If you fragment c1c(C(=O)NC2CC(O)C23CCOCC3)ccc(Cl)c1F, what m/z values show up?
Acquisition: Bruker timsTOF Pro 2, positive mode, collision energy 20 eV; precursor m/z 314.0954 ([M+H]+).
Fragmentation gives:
m/z (Th)  rel_int
79.0552  34
93.0705  145
95.0860  64
105.0705  257
122.0967  50
123.0809  508
141.0920  31
156.9856  999
174.0121  283
186.0115  52
266.0749  107
278.0745  28
296.0855  326
314.0963  418
Ion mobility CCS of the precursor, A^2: 169.7
